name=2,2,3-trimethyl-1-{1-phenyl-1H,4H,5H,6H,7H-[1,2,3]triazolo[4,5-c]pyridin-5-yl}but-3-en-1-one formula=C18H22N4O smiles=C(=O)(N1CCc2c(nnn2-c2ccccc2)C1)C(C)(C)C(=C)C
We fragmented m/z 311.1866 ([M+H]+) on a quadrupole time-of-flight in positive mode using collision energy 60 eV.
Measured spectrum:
{"peak_list": [[77.039,100],[104.050,46],[115.055,28],[117.058,25],[142.065,19],[143.074,37],[172.088,17]]}
